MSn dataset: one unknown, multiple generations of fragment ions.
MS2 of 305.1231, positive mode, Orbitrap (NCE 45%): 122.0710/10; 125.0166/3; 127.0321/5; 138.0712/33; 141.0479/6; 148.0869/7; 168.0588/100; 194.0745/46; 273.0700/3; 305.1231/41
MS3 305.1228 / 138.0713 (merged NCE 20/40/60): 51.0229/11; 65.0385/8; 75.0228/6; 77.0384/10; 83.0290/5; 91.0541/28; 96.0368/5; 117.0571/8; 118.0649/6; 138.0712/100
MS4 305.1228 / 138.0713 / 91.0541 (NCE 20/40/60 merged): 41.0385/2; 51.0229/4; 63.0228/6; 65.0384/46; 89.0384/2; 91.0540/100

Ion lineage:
C15H18FN4S+, minus C7H9N3S gives C8H9FN+, minus CH2FN gives C7H7+
{"adduct": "[M+H]+", "formula": "C15H17FN4S", "smiles": "CSc1nccc(N2CCN(c3ccccc3F)CC2)n1"}
